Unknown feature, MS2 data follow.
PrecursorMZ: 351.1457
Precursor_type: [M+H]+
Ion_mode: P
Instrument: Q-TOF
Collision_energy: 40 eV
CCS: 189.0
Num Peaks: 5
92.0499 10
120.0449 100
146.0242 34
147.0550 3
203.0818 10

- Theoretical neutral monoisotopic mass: 350.1379
- Which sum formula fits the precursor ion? C19H19N4O3+
- Note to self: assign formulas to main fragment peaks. 203.0818 C11H11N2O2+; 147.0550 C8H7N2O+; 146.0242 C8H4NO2+; 120.0449 C7H6NO+; 92.0499 C6H6N+
- Annotate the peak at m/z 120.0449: C7H6NO+
- Neutral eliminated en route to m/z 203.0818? C8H8N2O
- Identify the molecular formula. C19H18N4O3
- How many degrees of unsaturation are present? 13
- Functional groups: amide, lactam, urea, benzene ring
- Elucidated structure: O=C1CN(C(=O)c2ccc(NC(=O)NC3CC3)cc2)c2ccccc2N1
- Assigned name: 3-cyclopropyl-1-[4-(3-oxo-1,2,3,4-tetrahydroquinoxaline-1-carbonyl)phenyl]urea
